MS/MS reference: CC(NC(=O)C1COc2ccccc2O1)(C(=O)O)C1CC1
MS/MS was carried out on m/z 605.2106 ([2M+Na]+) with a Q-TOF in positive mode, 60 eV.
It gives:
203.0319,100|202.0471,45|180.0677,19 [C9H10NO3+]|274.1069,10
CCS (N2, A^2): 227.3
